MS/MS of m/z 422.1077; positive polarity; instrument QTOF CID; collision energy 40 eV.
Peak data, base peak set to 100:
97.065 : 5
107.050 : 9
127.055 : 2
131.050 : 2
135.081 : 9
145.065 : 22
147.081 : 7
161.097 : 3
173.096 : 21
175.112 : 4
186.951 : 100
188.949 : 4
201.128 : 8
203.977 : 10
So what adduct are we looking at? [M+H]+
Interpret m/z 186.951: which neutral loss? C14H21NO2
Which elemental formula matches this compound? C19H24BrN3O3
Hydrogen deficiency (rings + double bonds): 9
functional_groups: amide, benzene ring, pyrazole, aryl bromide
Common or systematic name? 4-bromo-N-{[4-(4-ethoxyphenyl)oxan-4-yl]methyl}-1-methyl-1H-pyrazole-3-carboxamide
Structure, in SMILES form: CCOc1ccc(C2(CNC(=O)c3nn(C)cc3Br)CCOCC2)cc1
